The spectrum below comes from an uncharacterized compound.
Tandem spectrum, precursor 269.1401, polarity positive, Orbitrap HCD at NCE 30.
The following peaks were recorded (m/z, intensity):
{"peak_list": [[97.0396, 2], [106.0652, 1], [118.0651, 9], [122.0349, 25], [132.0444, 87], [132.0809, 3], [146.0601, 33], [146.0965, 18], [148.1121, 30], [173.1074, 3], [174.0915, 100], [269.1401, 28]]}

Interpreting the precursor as [M+H]+ gives M = 269.1401 - 1.0073, i.e. 268.1328 Da.
Against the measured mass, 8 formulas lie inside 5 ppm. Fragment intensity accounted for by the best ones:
C7H18ClFN8 +0.5 ppm, 20%
C15H16N4O +1.5 ppm, 100%
C12H17FN4O2 -2.7 ppm, 100%
C15H24S2 +3.3 ppm, 0%
C13H21N2O2P -4.6 ppm, 92%
Parsimony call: C15H16N4O (+1.5 ppm, RDBE 10) beats C12H17FN4O2, which covers the fragments equally but needs more heteroatom kinds.
Candidate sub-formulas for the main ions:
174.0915 C11H12NO+, loss of C4H5N3
148.1121 C10H14N+, loss of C5H3N3O
146.0965 C10H12N+, loss of C5H5N3O
146.0601 C9H8NO+, loss of C6H9N3
132.0444 C8H6NO+, loss of C7H11N3
122.0349 C5H4N3O+, loss of C10H13N
118.0651 C8H8N+, loss of C7H9N3O
Rough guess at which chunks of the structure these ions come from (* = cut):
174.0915 *C(=O)N1CCCCc2ccccc21
148.1121 *N1CCCCc2ccccc21
146.0965 *N1CCCCc2ccccc21
122.0349 *C(=O)Nc1cccnn1
Record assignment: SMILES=O=C(Nc1cccnn1)N1CCCCc2ccccc21; formula=C15H16N4O
